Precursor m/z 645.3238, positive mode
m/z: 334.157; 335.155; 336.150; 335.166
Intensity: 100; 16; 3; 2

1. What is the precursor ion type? [2M+Na]+
2. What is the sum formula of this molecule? C15H25N3O2S
3. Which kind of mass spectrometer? Bruker timsTOF Pro 2
4. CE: 40 eV
5. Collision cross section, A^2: 246.2
